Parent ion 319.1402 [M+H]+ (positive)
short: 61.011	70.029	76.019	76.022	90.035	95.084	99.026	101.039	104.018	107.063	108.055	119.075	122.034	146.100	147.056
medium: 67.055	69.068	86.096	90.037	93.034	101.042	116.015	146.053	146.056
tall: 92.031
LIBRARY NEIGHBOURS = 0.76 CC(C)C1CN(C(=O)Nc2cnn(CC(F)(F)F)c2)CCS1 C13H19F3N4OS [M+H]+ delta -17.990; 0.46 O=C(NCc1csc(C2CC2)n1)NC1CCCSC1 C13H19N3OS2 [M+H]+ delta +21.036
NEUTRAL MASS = 318.1326
CANDIDATE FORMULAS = C13H20F2N4OS (+1.1 ppm), C16H19FN4S (+4.6 ppm), C13H15FN8O (-7.4 ppm); 44 CHNOPSFCl formulas within 10 ppm
FORMULA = C13H20F2N4OS
FRAGMENTS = 146.053 C5H6F2N3+, 101.042 C5H9S+, 86.096 C5H12N+
SMILES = CC(C)C1CN(C(=O)Nc2cnn(CC(F)F)c2)CCS1
NAME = N-[1-(2,2-difluoroethyl)-1H-pyrazol-4-yl]-2-(propan-2-yl)thiomorpholine-4-carboxamide
INSTRUMENT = Bruker timsTOF Pro 2
COLLISION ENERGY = 60 eV
CCS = 176.0
